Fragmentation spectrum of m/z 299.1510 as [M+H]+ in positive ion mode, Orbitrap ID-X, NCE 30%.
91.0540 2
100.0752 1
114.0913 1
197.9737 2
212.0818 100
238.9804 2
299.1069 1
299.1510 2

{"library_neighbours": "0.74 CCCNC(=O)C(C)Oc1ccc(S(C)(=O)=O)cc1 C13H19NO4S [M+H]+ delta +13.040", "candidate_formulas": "C16H18N4O2 (+2.5 ppm), C16H26OS2 (+4.1 ppm), C8H22N6O4S (+4.7 ppm); 14 CHNOPSFCl formulas within 5 ppm", "formula": "C16H18N4O2", "smiles": "O=c1c2[nH]c3ccccc3c2cnn1CCN1CCOCC1"}
